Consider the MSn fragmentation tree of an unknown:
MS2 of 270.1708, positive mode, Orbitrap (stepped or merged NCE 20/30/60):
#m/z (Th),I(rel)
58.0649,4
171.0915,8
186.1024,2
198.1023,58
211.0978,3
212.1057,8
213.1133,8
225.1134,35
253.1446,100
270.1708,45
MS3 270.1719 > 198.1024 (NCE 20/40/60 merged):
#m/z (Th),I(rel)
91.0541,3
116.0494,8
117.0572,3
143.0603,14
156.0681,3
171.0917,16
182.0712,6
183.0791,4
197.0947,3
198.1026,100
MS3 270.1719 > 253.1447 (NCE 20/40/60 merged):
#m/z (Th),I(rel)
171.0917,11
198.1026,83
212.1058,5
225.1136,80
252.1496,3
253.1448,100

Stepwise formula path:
C15H20N5+ -(C3H8N2)-> C12H12N3+
C15H20N5+ -(H3N)-> C15H17N4+
{"adduct": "[M+H]+", "formula": "C15H19N5", "smiles": "Cc1ccc2nc(NCCCN)c3ncc(C)n3c2c1"}
